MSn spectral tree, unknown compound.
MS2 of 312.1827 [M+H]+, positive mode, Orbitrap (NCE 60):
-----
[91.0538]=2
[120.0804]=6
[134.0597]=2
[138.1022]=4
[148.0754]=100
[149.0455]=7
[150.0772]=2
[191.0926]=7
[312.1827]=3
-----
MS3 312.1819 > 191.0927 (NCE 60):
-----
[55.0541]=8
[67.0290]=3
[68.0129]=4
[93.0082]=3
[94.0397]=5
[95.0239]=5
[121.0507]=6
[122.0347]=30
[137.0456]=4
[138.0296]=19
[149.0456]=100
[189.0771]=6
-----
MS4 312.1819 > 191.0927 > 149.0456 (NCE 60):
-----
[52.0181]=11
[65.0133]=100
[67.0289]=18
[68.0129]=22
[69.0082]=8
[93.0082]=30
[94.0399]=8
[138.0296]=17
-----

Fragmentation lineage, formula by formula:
C17H22N5O+ -(C8H11N)-> C9H11N4O+ -(C3H6)-> C6H5N4O+
- From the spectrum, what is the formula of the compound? C17H21N5O
- Putative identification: 4-(DIMETHYLAMINO)-N-[2-(PYRROLIDIN-1-YL)PYRIMIDIN-5-YL]BENZAMIDE
- Predicted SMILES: CN(C)c1ccc(C(=O)Nc2cnc(N3CCCC3)nc2)cc1
